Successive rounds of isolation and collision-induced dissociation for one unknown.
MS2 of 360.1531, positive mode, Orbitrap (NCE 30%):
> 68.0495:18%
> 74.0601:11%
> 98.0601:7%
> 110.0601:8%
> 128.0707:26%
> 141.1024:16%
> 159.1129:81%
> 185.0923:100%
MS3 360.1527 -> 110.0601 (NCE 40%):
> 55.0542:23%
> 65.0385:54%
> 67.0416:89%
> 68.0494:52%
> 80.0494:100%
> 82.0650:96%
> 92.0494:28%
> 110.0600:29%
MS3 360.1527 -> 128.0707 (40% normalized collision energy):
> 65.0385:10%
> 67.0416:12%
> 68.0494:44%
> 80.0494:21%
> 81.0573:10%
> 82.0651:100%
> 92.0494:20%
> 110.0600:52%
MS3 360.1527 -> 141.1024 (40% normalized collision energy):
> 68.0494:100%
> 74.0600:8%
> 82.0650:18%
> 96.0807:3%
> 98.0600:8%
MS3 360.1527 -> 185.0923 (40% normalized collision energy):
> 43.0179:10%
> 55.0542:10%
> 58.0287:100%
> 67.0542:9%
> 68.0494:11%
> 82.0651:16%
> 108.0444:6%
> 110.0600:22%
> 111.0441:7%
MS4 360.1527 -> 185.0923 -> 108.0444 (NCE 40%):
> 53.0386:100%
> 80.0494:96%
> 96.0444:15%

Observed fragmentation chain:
C16H21F3N3O3+ -(C10H13F3N2O2)-> C6H8NO+
C16H21F3N3O3+ -(C10H11F3N2O)-> C6H10NO2+
C16H21F3N3O3+ -(C9H8F3NO2)-> C7H13N2O+
C16H21F3N3O3+ -(C8H8F3N)-> C8H13N2O3+ -(C2H7NO2)-> C6H6NO+
1. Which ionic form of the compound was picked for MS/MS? [M+H]+
2. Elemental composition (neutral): C16H20F3N3O3
3. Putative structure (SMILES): CNC(=O)CC1CN(C(=O)NCc2cccc(C(F)(F)F)c2)CC1O
